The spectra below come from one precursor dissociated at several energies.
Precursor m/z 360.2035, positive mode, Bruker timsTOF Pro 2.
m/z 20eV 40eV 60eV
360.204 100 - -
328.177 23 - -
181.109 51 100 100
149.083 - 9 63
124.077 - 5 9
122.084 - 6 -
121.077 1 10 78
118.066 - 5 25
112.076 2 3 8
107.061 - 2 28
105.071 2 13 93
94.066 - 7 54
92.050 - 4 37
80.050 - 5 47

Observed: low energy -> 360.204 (C18H26N5O3+) base peak; high energy -> 181.109 (C8H13N4O+) base peak.
Ionization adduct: [M+H]+. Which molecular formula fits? C18H25N5O3. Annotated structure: C1C(OC)C(c2c[nH]nn2)CN1CC(=O)NCc1ccccc1COC.
